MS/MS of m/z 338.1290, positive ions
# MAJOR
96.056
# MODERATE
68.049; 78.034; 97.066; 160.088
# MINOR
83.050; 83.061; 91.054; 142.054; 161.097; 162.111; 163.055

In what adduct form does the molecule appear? [M+H]+
Give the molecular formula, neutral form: C14H19N5O3S
Label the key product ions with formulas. 160.088 C9H10N3+, 96.056 C4H6N3+, 68.049 C4H6N+
Canonical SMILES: C1CN(S(=O)(=O)c2ccc(OCc3ncnn3C)cc2)CC1N
Which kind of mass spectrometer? Bruker timsTOF Pro 2
Collision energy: 60 eV
Collision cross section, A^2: 182.9
